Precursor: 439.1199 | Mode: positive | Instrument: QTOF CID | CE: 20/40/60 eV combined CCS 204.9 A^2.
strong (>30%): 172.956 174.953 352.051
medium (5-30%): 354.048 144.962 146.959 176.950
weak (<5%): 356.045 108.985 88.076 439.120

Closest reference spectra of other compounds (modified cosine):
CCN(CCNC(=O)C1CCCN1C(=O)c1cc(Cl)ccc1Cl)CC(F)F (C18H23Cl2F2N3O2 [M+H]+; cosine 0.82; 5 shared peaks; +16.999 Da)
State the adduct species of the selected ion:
[M+H]+
Determine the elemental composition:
C21H24Cl2N2O4
Assigned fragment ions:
352.051 C17H16Cl2NO3+; 172.956 C7H3Cl2O+; 144.962 C6H3Cl2+
Sum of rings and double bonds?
10
Which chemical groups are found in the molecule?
amide; methoxy; tertiary amine; benzene ring; morpholine; aryl chloride
Identify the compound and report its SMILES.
COc1ccc(C(CNC(=O)c2cccc(Cl)c2Cl)N2CCOCC2)cc1OC
